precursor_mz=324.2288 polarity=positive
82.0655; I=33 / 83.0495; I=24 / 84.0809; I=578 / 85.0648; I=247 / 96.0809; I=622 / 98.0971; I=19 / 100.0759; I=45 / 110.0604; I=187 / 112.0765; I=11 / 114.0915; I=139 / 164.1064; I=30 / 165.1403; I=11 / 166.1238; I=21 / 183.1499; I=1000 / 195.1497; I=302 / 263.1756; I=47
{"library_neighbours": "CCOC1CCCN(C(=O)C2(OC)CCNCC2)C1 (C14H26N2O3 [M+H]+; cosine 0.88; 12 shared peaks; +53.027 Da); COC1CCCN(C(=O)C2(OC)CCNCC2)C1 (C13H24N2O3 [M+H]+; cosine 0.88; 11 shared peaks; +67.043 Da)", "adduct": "[M+H]+", "formula": "C17H29N3O3", "fragments": "195.1497 C11H19N2O+; 183.1499 C10H19N2O+; 96.0809 C6H10N+; 85.0648 C5H9O+; 84.0809 C5H10N+", "smiles": "C1(=O)CCCCN1C1CCCN(C(=O)C2(OC)CCNCC2)C1", "name": "1'-(4-methoxypiperidine-4-carbonyl)-[1,3'-bipiperidin]-2-one", "instrument": "Bruker timsTOF Pro 2", "collision_energy": "40 eV", "ccs": "173.5"}
